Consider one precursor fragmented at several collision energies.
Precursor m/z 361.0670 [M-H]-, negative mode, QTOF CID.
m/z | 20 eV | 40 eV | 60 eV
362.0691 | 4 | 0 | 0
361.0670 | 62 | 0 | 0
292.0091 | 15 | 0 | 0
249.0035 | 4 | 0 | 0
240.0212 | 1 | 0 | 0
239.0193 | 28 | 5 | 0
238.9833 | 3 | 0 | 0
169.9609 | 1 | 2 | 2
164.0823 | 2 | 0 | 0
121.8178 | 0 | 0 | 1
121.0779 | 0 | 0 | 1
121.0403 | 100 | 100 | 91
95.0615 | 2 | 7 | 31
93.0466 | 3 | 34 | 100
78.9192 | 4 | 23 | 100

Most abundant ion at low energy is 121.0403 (C6H5N2O-); at high energy it is 78.9192 (Br-).
1. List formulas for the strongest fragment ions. 239.0193 C10H12BrN2-; 121.0403 C6H5N2O-; 95.0615 C5H7N2-; 93.0466 C5H5N2-; 78.9192 Br-
2. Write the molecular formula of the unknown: C16H19BrN4O
3. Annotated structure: C(C(=O)N1CCN(c2cccc(Br)c2)CC1)c1cc(C)[nH]n1
